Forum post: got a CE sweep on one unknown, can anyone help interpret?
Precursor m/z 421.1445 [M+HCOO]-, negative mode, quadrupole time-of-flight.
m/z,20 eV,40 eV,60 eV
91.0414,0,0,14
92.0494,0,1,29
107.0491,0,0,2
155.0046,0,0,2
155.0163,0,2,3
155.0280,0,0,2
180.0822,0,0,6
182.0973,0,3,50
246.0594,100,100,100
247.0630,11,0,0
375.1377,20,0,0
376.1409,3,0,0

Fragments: 375.1377 C19H23N2O4S-, 246.0594 C13H12NO2S-, 92.0494 C6H6N-
Formula: C19H24N2O4S
Name: N-(1-hydroxypropan-2-yl)-3-(N-phenyl-4-methylbenzenesulfonamido)propanamide
Smiles: Cc1ccc(S(=O)(=O)N(CCC(=O)NC(C)CO)c2ccccc2)cc1
